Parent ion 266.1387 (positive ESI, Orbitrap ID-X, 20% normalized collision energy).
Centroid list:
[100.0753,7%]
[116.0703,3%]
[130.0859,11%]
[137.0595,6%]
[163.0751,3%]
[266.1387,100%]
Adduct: [M+H]+
Formula: C14H19NO4
Smiles: COc1ccc2c(c1)CC(CN1CC(O)C(O)C1)O2
